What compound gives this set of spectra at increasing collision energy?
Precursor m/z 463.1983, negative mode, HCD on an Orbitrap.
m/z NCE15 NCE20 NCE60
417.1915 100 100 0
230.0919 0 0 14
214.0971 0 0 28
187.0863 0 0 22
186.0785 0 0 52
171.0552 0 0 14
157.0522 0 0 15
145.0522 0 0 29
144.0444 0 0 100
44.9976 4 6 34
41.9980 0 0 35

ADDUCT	[M+HCOO]-
FRAGMENTS	417.1915 C24H25N4O3-, 41.9980 CNO-
FORMULA	C24H26N4O3
CLASS	Pyrazoles
SMILES	COc1ccc(-c2n[nH]c(C)c2CC(=O)NCCc2c[nH]c3ccc(OC)cc23)cc1
